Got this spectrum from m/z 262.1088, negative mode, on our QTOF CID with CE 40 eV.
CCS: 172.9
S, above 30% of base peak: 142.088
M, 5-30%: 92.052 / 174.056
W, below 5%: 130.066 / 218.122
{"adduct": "[M-H]-", "formula": "C14H17NO4", "smiles": "COCC1(C(=O)Nc2cccc(C(=O)O)c2)CCC1"}
